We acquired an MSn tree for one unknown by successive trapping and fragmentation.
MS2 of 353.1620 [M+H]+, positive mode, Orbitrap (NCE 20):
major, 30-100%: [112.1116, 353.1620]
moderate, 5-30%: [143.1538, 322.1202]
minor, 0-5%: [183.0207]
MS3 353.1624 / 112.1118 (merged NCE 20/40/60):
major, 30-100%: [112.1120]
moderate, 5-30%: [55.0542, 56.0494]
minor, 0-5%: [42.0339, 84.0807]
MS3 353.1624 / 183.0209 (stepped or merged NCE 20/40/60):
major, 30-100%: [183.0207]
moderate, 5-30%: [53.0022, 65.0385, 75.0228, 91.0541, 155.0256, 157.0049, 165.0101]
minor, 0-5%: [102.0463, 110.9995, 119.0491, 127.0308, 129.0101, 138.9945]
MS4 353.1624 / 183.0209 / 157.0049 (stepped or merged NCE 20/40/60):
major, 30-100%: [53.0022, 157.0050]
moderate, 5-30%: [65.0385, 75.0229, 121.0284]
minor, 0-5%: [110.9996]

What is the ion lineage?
C18H26ClN2O3+, minus C11H12ClNO3 gives C7H14N+
C18H26ClN2O3+, minus C9H18N2O gives C9H8ClO2+, minus C2H2 gives C7H6ClO2+
formula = C18H25ClN2O3
smiles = CNCCC1CCN(C(=O)Cc2cc(Cl)c3c(c2)OCCO3)CC1
